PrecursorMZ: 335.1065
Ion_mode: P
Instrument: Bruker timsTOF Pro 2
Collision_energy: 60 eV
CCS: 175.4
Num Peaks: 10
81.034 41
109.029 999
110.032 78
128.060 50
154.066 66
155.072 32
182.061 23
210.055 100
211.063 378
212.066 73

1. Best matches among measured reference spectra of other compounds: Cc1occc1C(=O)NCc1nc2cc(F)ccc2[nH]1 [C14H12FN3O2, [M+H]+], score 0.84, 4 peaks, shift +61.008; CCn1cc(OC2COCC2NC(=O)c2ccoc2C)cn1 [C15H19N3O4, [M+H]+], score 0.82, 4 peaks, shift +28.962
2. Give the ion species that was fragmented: [M+H]+
3. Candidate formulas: C9H18N8O2S2 (-0.6 ppm), C10H17F3N2O7 (+1.3 ppm), C16H18N2O4S (+1.5 ppm); 85 CHNOPSFCl formulas within 10 ppm
4. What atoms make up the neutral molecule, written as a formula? C16H18N2O4S
5. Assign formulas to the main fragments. 211.063 C13H9NO2+, 210.055 C13H8NO2+, 154.066 C11H8N+, 109.029 C6H5O2+, 81.034 C5H5O+
6. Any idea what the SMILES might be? CCNS(=O)(=O)c1ccc2c(c1)N(C(=O)c1occc1C)CC2
7. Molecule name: N-ethyl-1-(3-methylfuran-2-carbonyl)-2,3-dihydro-1H-indole-6-sulfonamide
